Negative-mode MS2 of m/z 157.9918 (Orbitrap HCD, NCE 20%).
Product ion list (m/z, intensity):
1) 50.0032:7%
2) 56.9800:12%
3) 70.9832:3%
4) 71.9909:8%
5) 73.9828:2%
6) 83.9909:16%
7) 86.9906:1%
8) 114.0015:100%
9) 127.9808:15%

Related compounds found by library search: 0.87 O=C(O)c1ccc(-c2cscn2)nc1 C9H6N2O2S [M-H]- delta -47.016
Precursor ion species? [M-H]-
Determine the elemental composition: C5H5NO3S
Functional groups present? carboxylic acid, alcohol, thiazole
Can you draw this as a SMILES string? O=C(O)c1csc(CO)n1
